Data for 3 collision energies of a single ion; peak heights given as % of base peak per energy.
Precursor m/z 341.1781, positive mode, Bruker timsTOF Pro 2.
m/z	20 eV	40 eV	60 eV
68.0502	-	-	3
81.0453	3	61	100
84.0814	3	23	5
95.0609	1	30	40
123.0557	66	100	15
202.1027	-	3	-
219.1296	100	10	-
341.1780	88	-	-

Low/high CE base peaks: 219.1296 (C13H16FN2+) / 81.0453 (C4H5N2+).
Adduct	[M+H]+
Formula	C19H21FN4O
Smiles	O=C(CCc1c[nH]cn1)N1CCC(c2c[nH]c3cc(F)ccc23)CC1
